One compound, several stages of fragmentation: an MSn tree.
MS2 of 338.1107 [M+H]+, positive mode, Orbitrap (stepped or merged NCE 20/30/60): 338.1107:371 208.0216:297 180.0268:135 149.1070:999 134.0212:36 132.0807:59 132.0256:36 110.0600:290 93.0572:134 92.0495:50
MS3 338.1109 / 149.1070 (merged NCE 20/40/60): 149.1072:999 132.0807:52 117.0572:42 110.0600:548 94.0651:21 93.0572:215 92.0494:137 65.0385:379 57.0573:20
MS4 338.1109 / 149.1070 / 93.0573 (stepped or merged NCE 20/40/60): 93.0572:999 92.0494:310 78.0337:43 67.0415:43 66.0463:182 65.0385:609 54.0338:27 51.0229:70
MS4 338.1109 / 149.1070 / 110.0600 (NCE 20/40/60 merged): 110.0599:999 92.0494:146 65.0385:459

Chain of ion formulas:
C16H15F3N3O2+, minus C7H2F3NO2 gives C9H13N2+, minus C3H6N gives C6H7N+
Determine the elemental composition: C16H14F3N3O2. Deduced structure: O=C(c1cc(C(F)(F)F)c[nH]c1=O)N(Cc1ccccn1)C1CC1.
